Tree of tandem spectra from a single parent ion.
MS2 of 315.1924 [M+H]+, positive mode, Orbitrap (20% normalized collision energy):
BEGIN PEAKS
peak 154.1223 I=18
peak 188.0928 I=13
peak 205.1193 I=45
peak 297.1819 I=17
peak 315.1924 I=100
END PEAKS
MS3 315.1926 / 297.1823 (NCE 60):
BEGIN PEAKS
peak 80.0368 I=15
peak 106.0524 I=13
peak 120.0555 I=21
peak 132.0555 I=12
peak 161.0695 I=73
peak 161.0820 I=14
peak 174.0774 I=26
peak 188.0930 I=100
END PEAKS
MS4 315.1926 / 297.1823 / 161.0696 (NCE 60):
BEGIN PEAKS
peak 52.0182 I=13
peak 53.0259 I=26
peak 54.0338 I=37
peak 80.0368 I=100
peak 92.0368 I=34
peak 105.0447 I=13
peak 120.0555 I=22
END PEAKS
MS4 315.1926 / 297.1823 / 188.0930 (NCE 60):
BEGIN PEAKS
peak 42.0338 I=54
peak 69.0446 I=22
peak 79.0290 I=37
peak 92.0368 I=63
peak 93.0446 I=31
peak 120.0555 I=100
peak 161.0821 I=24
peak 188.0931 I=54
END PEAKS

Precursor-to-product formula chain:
C16H23N6O+, minus H2O gives C16H21N6+, minus C9H14N gives C7H7N5+
C16H23N6O+, minus H2O gives C16H21N6+, minus C7H11N gives C9H10N5+
Q: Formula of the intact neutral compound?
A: C16H22N6O
Q: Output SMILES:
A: O=C(NCCNc1ccc(-n2cccn2)nn1)C1CCCCC1
